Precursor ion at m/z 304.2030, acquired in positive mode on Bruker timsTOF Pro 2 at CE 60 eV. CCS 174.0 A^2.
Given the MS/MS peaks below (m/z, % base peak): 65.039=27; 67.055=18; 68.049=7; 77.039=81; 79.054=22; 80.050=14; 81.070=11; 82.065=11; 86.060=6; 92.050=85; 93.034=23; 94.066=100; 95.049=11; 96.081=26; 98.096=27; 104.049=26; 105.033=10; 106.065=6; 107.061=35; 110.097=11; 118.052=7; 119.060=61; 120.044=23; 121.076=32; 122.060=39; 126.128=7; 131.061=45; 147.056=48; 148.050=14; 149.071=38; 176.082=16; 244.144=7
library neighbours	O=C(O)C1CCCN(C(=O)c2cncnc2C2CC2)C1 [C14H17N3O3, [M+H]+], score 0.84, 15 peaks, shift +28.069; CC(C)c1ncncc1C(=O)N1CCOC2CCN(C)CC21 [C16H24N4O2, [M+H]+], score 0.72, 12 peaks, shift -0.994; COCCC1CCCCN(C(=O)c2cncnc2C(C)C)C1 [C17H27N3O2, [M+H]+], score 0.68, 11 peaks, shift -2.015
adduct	[M+H]+
candidate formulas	C17H25N3O2 (+3.5 ppm), C12H23F2N7 (-8.5 ppm), C10H22FN9O (+8.5 ppm); 12 CHNOPSFCl formulas within 10 ppm
formula	C17H25N3O2
smiles	CC(C)C1(CO)CCCN(C(=O)c2cncnc2C2CC2)C1
name	[1-(4-cyclopropylpyrimidine-5-carbonyl)-3-(propan-2-yl)piperidin-3-yl]methanol
